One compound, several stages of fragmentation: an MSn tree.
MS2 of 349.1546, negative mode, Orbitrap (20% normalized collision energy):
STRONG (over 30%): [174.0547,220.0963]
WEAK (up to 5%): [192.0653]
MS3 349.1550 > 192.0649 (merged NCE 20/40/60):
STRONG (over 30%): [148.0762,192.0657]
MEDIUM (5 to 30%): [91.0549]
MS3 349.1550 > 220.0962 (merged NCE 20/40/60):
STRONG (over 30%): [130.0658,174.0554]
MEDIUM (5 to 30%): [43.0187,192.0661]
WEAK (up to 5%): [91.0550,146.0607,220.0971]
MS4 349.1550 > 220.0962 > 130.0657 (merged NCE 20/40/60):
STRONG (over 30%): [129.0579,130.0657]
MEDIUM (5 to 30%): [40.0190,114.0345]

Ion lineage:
C21H21N2O3- -(C9H7N)-> C12H14NO3- -(C3H6O3)-> C9H8N-
1. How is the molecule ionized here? [M-H]-
2. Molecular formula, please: C21H22N2O3
3. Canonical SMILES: CCOC(=O)C(Cc1c[nH]c2ccccc12)NC(=O)c1ccc(C)cc1
